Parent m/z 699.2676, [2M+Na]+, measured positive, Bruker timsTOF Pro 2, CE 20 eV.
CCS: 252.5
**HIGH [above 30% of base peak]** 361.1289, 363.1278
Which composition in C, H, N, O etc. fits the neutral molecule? C17H23ClN2O3.
